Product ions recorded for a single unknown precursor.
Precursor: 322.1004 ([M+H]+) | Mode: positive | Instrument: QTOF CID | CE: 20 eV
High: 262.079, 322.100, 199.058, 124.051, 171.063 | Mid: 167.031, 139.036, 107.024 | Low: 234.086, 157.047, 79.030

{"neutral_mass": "321.0925", "precursor_ion": "C15H14F2N3O3+", "fragments": "262.079 C13H10F2N3O+; 199.058 C10H9F2O2+; 171.063 C9H9F2O+; 167.031 C9H5F2O+; 139.036 C8H5F2+; 107.024 C5H3N2O+", "formula": "C15H13F2N3O3", "rdbe": "10", "groups": "ester, amide, methoxy, benzene ring, aryl fluoride", "smiles": "c1(C(=O)NC(C)(C(=O)OC)c2cc(F)ccc2F)cnccn1", "name": "methyl 2-(2,5-difluorophenyl)-2-[(pyrazin-2-yl)formamido]propanoate"}
